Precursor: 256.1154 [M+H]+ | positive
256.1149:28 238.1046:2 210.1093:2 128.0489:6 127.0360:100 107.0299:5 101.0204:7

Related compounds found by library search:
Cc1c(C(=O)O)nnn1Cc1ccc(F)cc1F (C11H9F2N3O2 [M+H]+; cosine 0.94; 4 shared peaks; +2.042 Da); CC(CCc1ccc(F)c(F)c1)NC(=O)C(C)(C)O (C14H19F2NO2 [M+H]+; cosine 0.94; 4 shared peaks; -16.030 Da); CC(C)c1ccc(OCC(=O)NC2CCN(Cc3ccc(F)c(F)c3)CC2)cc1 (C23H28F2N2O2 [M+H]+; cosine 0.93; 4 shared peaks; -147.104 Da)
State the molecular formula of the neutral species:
C13H15F2NO2
Parent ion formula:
C13H16F2NO2+
Assign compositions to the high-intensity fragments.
128.0489 C9H6N+; 127.0360 C7H5F2+
Resolved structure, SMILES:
O=C(O)C1CCCN(Cc2ccc(F)cc2F)C1
What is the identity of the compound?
1-[(2,4-difluorophenyl)methyl]piperidine-3-carboxylic acid
MS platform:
Bruker timsTOF Pro 2
Collision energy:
stepped 20/40/60 eV
